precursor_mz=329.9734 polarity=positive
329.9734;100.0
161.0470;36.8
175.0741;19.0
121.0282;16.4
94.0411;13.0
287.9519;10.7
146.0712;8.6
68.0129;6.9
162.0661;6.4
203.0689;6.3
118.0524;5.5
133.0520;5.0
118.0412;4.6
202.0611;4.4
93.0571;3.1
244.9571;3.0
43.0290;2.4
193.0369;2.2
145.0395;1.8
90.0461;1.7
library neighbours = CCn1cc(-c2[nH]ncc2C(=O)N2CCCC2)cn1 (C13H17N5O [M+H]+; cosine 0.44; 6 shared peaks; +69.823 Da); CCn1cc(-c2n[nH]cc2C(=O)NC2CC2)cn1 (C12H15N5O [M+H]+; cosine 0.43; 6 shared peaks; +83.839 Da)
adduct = [M+H]+
neutral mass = 328.9661
formula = C10H8IN3O2
fragments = 203.0689 C10H9N3O2+, 202.0611 C10H8N3O2+, 175.0741 C9H9N3O+, 94.0411 C6H6O+
name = 2-amino-6-(4-iodophenoxy)-4-pyrimidinol
smiles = Nc1nc(Oc2ccc(I)cc2)cc(=O)[nH]1
instrument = Orbitrap ID-X
collision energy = stepped or merged NCE 20/45/60
